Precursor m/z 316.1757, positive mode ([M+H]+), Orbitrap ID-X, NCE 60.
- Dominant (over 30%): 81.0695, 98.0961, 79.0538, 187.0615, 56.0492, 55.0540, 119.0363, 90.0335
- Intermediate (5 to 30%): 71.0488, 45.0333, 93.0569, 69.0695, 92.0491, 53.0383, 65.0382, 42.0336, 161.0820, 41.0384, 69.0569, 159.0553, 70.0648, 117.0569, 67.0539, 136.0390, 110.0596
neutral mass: 315.1695
formula: C16H21N5O2
precursor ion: C16H22N5O2+
rdbe: 9
smiles: COCCC1(CNC(=O)Nc2cccc(-n3ccnn3)c2)CC1
